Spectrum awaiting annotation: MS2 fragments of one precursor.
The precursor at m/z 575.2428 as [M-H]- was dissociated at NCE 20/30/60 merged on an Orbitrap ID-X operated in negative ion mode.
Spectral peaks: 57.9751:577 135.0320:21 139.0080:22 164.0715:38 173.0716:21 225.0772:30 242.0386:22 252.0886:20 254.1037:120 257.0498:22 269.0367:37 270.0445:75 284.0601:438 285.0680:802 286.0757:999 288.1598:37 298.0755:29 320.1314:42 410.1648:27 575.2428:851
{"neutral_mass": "576.2519", "precursor_ion": "C30H35N6O4S-", "fragments": "320.1314 C17H22NO3S-, 286.0757 C13H12N5OS-, 284.0601 C13H10N5OS-, 270.0445 C12H8N5OS-, 254.1037 C13H12N5O-", "formula": "C30H36N6O4S", "rdbe": "16", "groups": "ester, amide, thioether, benzene ring, long alkyl chain", "smiles": "CCOC(=O)c1cccc(NC(=O)CCCCCCCSc2nnc(Cc3nn(C)c(=O)c4ccccc34)n2C)c1", "name": "IL-15-IN-1"}
